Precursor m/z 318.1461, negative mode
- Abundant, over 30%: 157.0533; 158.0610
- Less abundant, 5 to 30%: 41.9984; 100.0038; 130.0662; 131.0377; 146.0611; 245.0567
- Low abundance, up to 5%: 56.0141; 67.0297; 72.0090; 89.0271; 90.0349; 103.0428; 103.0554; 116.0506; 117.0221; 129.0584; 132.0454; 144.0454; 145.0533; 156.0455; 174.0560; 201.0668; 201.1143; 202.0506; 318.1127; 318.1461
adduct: [M-H]-
formula: C16H21N3O4
fragments: 245.0567 C12H9N2O4-; 158.0610 C10H8NO-; 157.0533 C10H7NO-; 146.0611 C9H8NO-; 131.0377 C8H5NO-
rdbe: 8
smiles: OC(=O)C(Cc1c[nH]c2ccc(O)cc12)NC(=O)N(C)C(C)C
instrument: Orbitrap ID-X, MSn scans merged into one pseudo-MS2
collision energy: stepped or merged NCE 20/30/40/60
